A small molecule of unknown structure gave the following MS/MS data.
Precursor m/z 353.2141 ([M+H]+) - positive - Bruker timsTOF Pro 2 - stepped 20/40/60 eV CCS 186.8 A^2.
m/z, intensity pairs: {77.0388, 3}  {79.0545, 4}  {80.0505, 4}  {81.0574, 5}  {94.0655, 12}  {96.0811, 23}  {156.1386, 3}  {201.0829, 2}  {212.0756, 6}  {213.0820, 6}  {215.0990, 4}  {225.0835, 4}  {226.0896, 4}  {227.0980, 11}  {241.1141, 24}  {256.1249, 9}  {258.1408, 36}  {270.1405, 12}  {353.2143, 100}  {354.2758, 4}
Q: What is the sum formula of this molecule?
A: C21H25FN4
Q: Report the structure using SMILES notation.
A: Fc1ccc(-c2ccnc(C3CCN(CC45CNCC4C5)CC3)n2)cc1
